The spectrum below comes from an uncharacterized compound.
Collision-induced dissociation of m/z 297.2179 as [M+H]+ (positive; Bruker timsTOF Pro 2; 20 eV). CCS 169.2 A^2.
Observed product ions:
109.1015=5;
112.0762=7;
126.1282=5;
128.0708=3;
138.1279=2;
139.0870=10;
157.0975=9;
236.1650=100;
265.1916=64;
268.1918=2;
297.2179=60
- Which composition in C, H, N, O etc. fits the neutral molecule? C16H28N2O3
- Best-matching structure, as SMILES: COCCC1(CNC(=O)C2(C)CCC(=O)NC2)CCCC1
